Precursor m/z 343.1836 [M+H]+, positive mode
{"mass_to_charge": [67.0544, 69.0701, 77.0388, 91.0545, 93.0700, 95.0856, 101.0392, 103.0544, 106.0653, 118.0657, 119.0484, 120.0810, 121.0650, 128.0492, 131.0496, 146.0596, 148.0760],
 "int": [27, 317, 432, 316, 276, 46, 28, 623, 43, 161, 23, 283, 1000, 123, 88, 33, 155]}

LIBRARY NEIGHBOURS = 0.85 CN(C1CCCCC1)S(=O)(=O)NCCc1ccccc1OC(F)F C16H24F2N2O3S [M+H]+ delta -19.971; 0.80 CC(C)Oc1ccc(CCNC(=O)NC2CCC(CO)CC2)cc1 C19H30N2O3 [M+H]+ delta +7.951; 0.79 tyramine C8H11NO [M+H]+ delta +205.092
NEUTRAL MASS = 342.1755
FORMULA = C17H24F2N2O3
PRECURSOR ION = C17H25F2N2O3+
FRAGMENTS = 121.0650 C8H9O+; 103.0544 C8H7+; 77.0388 C6H5+
GROUPS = urea, benzene ring
SMILES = C(CNC(=O)NC1CC(C)OC(C)C1)c1ccccc1OC(F)F
INSTRUMENT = Bruker timsTOF Pro 2
COLLISION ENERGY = 60 eV
CCS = 174.4
